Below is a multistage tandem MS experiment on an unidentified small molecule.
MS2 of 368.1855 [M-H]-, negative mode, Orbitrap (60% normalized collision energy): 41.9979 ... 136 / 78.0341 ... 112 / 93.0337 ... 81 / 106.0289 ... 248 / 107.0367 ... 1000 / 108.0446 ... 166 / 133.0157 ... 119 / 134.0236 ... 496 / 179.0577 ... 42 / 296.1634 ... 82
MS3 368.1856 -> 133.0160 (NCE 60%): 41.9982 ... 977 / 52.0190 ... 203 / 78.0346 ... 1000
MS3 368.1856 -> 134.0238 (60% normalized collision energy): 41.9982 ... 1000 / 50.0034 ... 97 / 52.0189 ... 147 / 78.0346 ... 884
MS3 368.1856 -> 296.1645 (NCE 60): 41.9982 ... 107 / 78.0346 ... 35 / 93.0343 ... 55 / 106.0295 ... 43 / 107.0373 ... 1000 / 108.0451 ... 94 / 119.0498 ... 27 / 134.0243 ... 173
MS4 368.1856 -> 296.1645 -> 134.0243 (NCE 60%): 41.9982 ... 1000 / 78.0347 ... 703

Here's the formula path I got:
C22H26NO4- -(C15H23O2)-> C7H3NO2-
C22H26NO4- -(C15H22O2)-> C7H4NO2-
C22H26NO4- -(C3H4O2)-> C19H22NO2- -(C12H18)-> C7H4NO2-
Molecular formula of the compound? C22H27NO4. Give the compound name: ethyl 2-hydroxy-5-{[2-(4-isobutylphenyl)propanoyl]amino}benzoate. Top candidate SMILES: CCOC(=O)c1cc(NC(=O)C(C)c2ccc(CC(C)C)cc2)ccc1O.
